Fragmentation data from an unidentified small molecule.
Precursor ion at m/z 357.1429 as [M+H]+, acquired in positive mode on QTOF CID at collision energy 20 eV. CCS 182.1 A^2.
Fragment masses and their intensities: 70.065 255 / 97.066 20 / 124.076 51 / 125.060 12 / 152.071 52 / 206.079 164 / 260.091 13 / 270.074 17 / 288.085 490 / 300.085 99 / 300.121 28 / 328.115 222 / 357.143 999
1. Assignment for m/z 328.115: C16H17F3NO3+
2. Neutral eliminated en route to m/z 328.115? CH3N
3. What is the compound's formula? C17H19F3N2O3
4. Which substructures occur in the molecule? amide, lactam, benzene ring, trifluoromethyl
5. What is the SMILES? Cc1ccc(NC(=O)C2CC(=O)N(C3CC3)C2)c(OCC(F)(F)F)c1
6. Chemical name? 1-cyclopropyl-N-[4-methyl-2-(2,2,2-trifluoroethoxy)phenyl]-5-oxopyrrolidine-3-carboxamide
